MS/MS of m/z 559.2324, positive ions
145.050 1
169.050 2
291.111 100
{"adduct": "[2M+Na]+", "neutral_mass": "268.1212", "formula": "C16H16N2O2", "fragments": "291.111 C16H16N2NaO2+", "instrument": "Bruker timsTOF Pro 2", "collision_energy": "20/40/60 eV combined", "ccs": "249.3"}
